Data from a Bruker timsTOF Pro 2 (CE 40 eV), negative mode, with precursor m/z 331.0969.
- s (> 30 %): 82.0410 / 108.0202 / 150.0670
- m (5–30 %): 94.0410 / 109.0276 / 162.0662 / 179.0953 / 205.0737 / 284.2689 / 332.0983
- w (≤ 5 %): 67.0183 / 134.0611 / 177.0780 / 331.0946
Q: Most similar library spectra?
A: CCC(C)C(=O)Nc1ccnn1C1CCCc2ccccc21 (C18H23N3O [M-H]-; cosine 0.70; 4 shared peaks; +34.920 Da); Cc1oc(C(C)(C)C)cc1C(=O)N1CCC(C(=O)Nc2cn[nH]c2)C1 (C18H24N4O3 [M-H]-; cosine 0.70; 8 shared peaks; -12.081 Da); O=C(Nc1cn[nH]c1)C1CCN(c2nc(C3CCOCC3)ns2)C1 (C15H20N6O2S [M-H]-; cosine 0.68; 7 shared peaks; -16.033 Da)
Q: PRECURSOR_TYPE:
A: [M-H]-
Q: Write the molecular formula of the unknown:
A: C16H17ClN4O2
Q: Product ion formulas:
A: 150.0670 C7H8N3O-; 108.0202 C4H2N3O-; 82.0410 C3H4N3-
Q: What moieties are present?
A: amide, benzene ring, pyrrolidine, pyrazole, aryl chloride
Q: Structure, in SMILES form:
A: Cc1ccc(C(=O)N2CCC(C(=O)Nc3cn[nH]c3)C2)c(Cl)c1
Q: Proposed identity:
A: 1-(2-chloro-4-methylbenzoyl)-N-(1H-pyrazol-4-yl)pyrrolidine-3-carboxamide
